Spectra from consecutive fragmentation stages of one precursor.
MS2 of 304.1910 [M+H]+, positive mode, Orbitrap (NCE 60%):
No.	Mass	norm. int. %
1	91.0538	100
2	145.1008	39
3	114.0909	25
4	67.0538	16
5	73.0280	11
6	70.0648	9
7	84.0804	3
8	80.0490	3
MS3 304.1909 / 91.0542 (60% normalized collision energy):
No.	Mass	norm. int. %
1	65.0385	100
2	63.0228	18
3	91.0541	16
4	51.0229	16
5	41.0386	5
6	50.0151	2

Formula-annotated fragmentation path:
C18H26NO3+, minus C11H19NO3 gives C7H7+
What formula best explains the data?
C18H25NO3
Which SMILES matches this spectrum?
O=C(OCCN1CCOCC1)C1(c2ccccc2)CCCC1
